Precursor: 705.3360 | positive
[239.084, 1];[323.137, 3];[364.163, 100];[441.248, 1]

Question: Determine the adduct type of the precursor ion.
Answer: [2M+Na]+
Question: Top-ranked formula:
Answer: C19H23N3O3
Question: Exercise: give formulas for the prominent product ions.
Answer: 364.163 C19H23N3NaO3+
Question: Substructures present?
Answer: amide, lactam, benzene ring
Question: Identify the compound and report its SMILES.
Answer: Cc1noc(C)c1CCC(=O)N1CCNC(=O)CC1c1ccccc1
Question: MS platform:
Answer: Bruker timsTOF Pro 2
Question: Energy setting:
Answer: 60 eV
Question: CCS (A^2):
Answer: 263.7
